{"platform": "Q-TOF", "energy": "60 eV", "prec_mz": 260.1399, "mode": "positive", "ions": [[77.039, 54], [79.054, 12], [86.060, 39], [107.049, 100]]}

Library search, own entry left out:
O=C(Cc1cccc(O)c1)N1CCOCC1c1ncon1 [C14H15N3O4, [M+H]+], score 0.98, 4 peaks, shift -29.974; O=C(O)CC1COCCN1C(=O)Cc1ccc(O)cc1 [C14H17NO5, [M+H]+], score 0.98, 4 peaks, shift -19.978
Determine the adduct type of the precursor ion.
[M+H]+
Chemical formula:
C14H17N3O2
Peak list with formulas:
107.049 C7H7O+, 86.060 C4H8NO+, 79.054 C6H7+, 77.039 C6H5+
Deduced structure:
c1(O)ccc(CNC(=O)CCCn2ccnc2)cc1
